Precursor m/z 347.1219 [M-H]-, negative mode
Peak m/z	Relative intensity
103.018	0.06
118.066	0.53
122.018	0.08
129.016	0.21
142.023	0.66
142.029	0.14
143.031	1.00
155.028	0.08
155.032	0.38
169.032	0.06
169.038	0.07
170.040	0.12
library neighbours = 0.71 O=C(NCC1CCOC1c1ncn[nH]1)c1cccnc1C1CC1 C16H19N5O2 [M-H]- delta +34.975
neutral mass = 348.1285
formula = C18H18F2N2O3
groups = alcohol; urea; benzene ring; aryl fluoride
smiles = C(=O)(NC(CO)Cc1ccccc1)NC1COc2cc(F)cc(F)c21
instrument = Bruker timsTOF Pro 2
collision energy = 60 eV
ccs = 177.1
